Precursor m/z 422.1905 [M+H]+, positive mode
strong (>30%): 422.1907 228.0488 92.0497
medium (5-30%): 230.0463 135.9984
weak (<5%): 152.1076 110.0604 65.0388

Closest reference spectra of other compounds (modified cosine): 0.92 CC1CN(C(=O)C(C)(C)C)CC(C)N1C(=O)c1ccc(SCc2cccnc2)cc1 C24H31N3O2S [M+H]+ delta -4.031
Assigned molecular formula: C24H27N3O2S
Fragmentation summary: 228.0488 C13H10NOS+, 152.1076 C9H14NO+, 92.0497 C6H6N+
Molecular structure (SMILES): O=C1CCC2CN(C(=O)c3ccc(SCc4cccnc4)cc3)CCC2N1C1CC1
MS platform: Bruker timsTOF Pro 2
Which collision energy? stepped 20/40/60 eV
CCS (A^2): 191.7
